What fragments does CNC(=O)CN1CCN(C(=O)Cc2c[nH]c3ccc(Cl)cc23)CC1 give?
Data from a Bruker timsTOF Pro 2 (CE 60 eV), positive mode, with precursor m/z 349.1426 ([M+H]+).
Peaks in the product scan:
over 30%: 164.027 [C9H7ClN+]
5 to 30%: 99.092 [C5H11N2+], 101.039 [C8H5+], 128.050 [C9H6N+], 129.058 [C9H7N+]
up to 5%: 102.047
Ion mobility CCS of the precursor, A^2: 179.6
